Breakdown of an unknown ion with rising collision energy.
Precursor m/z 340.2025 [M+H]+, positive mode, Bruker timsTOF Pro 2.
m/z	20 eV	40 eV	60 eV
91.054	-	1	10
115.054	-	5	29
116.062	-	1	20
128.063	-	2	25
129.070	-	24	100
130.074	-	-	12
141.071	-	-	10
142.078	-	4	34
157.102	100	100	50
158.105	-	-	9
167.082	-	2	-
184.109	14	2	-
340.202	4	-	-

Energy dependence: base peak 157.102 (C12H13+) at low CE -> 129.070 (C10H9+) at high CE.
- What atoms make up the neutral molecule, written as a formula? C20H25N3O2
- Putative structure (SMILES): O=C1NC(=O)C2(CCC(NC3CC4CCCc5cccc3c54)CC2)N1
